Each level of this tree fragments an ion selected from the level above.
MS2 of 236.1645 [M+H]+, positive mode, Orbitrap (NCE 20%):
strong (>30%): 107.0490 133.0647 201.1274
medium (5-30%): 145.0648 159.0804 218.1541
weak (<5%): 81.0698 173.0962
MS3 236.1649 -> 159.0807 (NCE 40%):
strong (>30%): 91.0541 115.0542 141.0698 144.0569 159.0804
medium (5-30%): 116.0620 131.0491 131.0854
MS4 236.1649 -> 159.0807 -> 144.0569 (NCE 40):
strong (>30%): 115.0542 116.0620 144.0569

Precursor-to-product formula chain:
C14H22NO2+ -(C3H11NO)-> C11H11O+ -(CH3)-> C10H8O+
1. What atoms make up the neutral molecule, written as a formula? C14H21NO2
2. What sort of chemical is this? Organic oxygen compounds > Organooxygen compounds > Alcohols and polyols
3. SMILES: NCC(c1ccc(O)cc1)C1(O)CCCCC1
